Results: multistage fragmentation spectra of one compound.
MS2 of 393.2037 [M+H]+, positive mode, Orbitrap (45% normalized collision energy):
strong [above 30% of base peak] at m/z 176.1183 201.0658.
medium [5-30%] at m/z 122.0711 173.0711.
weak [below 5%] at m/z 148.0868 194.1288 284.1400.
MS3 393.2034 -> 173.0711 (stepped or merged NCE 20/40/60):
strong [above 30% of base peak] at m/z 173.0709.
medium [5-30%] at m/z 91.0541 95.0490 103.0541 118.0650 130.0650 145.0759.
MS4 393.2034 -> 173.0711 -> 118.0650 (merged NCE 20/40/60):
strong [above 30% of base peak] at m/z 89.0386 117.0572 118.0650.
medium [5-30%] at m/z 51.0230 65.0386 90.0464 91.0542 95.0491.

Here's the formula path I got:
C21H25N6O2+ -(C11H16N4O)-> C10H9N2O+ -(C2HNO)-> C8H8N+
1. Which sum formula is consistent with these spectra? C21H24N6O2
2. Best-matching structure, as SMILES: c1cc(C(=O)NC2CCCN(c3ccc(C)nn3)C2)ccc1-n1c(C)c[nH]c1=O
